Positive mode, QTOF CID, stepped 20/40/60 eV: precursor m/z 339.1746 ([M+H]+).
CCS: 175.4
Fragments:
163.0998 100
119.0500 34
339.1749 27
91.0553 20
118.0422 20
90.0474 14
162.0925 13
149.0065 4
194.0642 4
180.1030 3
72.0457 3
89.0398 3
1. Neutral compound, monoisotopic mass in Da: 338.1664
2. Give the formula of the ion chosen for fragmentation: C17H27N2O3S+
3. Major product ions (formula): 163.0998 C10H13NO+; 119.0500 C8H7O+; 91.0553 C7H7+
4. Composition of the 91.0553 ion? C7H7+
5. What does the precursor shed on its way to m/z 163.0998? C7H14NO2S
6. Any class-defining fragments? 91.0553 = benzyl/tropylium
7. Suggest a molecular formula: C17H26N2O3S
8. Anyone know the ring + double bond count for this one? 6
9. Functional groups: amide; benzene ring
10. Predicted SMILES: CCC(CC)NC(=O)CS(=O)Cc1cccc(C(=O)N(C)C)c1
